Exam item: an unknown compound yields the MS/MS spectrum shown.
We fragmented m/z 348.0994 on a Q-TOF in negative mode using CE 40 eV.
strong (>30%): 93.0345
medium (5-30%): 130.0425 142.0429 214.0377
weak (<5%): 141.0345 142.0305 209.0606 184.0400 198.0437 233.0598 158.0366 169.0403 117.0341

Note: [M-H]- assumed; M = 348.0994 + 1.0073 = 349.1067 Da.
88 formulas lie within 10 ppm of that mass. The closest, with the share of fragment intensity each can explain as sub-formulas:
C12H15N9O2S -0.8 ppm, 99%
C19H15N3O4 +1.2 ppm, 100%
C14H16ClN7O2 +3.7 ppm, 100%
C13H16N7O3P +4.2 ppm, 100%
Coverage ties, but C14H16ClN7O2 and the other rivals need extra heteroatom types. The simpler C19H15N3O4 is right (+1.2 ppm; RDBE 14).
Explaining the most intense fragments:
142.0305 C9H4NO-, loss of C10H10N2O3
141.0345 C10H5O-, loss of C9H9N3O3
93.0345 C6H5O-, loss of C13H9N3O3
Matched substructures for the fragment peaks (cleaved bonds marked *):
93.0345 *Oc1ccccc1
It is N-(4-methyl-1,2,5-oxadiazol-3-yl)-3-(phenoxymethyl)-1-benzofuran-2-carboxamide, C19H15N3O4; SMILES string Cc1nonc1NC(=O)c1oc2ccccc2c1COc1ccccc1.
